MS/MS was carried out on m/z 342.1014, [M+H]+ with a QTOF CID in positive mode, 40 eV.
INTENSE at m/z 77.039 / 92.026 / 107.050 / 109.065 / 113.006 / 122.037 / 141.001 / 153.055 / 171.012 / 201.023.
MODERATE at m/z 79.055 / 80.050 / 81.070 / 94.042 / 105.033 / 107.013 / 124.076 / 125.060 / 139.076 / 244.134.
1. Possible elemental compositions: C15H19NO6S (+2.4 ppm), C9H20F4N3O2PS (-2.6 ppm), C18H16ClN3O2 (+3.0 ppm), C13H18F3NO4S (+9.6 ppm); 77 CHNOPSFCl formulas within 10 ppm
2. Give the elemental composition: C15H19NO6S
3. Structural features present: carboxylic acid; methoxy; sulfonamide; benzene ring; pyrrolidine
4. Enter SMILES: COc1cccc(OC)c1S(=O)(=O)N1C2CCC1C(C(=O)O)C2
5. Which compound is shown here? 7-(2,6-dimethoxybenzenesulfonyl)-7-azabicyclo[2.2.1]heptane-2-carboxylic acid
